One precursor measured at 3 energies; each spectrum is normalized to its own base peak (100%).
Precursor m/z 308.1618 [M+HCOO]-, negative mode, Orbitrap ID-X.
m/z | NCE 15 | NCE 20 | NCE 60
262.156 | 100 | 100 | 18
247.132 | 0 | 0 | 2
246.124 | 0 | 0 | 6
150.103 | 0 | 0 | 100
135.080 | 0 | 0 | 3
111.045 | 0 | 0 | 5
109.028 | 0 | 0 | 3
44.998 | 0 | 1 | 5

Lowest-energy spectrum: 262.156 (C14H20N3O2-) on top. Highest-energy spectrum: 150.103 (C8H12N3-) on top.
FRAGMENTS: 262.156 C14H20N3O2-; 150.103 C8H12N3-
FORMULA: C14H21N3O2
SMILES: CC(C)(C)c1ncc(NC(=O)C2CCOCC2)cn1
